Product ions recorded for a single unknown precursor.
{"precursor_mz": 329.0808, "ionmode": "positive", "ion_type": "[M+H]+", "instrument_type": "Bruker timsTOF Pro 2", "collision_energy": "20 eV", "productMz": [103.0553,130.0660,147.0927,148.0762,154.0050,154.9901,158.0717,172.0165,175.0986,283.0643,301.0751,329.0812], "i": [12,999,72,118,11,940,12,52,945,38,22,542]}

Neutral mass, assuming [M+H]+: 329.0808 - 1.0073 = 328.0735 Da.
Against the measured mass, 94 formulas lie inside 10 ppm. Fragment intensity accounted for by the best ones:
C12H14FN4O4P -0.4 ppm, 98%
C13H14ClFN4O3 -1.0 ppm, 98%
C9H12F4N6OS +1.8 ppm, 99%
C16H13ClN4O2 +2.5 ppm, 100%
C15H13N4O3P +3.0 ppm, 100%
Fragments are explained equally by C16H13ClN4O2 and C15H13N4O3P; identified formula C16H13ClN4O2 (+2.5 ppm, RDBE 12).
Proposed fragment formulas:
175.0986 C9H11N4+, loss of C7H3ClO2
172.0165 C7H7ClNO2+, loss of C9H7N3
154.9901 C7H4ClO2+, loss of C9H10N4
Product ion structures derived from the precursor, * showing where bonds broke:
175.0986 *NCc1cn(-c2ccccc2)nn1
172.0165 *NC(=O)c1ccc(O)c(Cl)c1
154.9901 *C(=O)c1ccc(O)c(Cl)c1
Our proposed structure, O=C(NCc1cn(-c2ccccc2)nn1)c1ccc(O)c(Cl)c1, matches the formula C16H13ClN4O2.
